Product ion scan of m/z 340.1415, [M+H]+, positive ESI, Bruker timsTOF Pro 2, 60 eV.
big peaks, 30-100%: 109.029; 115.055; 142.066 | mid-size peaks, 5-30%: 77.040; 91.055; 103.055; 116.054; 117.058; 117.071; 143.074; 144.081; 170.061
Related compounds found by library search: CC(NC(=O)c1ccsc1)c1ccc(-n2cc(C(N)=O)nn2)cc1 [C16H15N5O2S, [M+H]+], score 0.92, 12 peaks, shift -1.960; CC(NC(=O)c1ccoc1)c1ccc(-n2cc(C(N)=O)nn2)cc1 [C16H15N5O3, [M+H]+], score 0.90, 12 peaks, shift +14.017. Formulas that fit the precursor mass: C14H26FNO3S2 (+1.2 ppm), C17H17N5O3 (+3.2 ppm), C13H21F3N3O2P (+5.5 ppm), C13H23ClFN3O4 (-5.6 ppm), C14H21N5O3S (-6.7 ppm); 46 CHNOPSFCl formulas within 10 ppm. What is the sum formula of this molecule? C17H17N5O3. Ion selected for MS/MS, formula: C17H18N5O3+. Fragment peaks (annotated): 117.058 C8H7N+; 109.029 C6H5O2+; 103.055 C8H7+; 91.055 C7H7+; 77.040 C6H5+. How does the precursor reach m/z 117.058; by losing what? C9H11N4O3. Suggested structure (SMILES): Cc1occc1C(=O)NC(C)c1ccc(-n2cc(C(N)=O)nn2)cc1. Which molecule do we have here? 1-(4-{1-[(2-methylfuran-3-yl)formamido]ethyl}phenyl)-1H-1,2,3-triazole-4-carboxamide.
